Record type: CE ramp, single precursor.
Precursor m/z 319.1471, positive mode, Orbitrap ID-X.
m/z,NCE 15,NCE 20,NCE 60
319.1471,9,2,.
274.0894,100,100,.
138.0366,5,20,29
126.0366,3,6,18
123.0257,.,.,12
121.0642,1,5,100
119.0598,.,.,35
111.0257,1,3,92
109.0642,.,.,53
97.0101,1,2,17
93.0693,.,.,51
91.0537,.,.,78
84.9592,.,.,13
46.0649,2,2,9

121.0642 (C8H9O+) becomes the base peak at high energy, while 274.0894 (C15H16NO2S+) holds that role at low energy.
Adduct: [M+H]+
Fragments: 274.0894 C15H16NO2S+; 138.0366 C7H8NS+; 126.0366 C6H8NS+; 123.0257 C7H7S+; 121.0642 C8H9O+; 111.0257 C6H7S+; 109.0642 C7H9O+; 97.0101 C5H5S+
Formula: C17H22N2O2S
Smiles: Cc1ccccc1OCC(=O)NCC(c1cccs1)N(C)C
